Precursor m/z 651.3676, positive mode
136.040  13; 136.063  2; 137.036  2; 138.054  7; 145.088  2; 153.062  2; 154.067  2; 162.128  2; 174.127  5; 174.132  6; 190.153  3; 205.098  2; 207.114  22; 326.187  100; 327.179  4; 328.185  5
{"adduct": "[2M+H]+", "formula": "C19H23N3O2", "fragments": "326.187 C19H24N3O2+, 207.114 C11H15N2O2+, 174.127 C12H16N+, 138.054 C7H8NO2+, 136.040 C7H6NO2+", "groups": "amide; aniline nitrogen; benzene ring; pyridine", "smiles": "CCC1CN(C)c2ccccc2CN1C(=O)c1ccc(=O)n(C)c1", "instrument": "Bruker timsTOF Pro 2", "collision_energy": "20/40/60 eV combined", "ccs": "269.9"}
